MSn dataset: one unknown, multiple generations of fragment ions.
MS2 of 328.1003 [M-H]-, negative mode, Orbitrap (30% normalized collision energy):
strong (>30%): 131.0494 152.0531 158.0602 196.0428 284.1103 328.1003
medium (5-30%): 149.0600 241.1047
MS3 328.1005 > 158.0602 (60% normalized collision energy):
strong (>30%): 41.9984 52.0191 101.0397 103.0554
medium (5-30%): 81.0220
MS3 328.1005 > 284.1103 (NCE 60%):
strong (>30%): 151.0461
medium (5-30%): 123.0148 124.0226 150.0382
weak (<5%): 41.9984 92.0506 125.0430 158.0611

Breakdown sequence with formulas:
C18H18NO3S- -(CO2)-> C17H18NOS-
- Which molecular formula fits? C18H19NO3S
- Structure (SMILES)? O=C(CCc1ccccc1)Nc1sc2c(c1C(=O)O)CCCC2
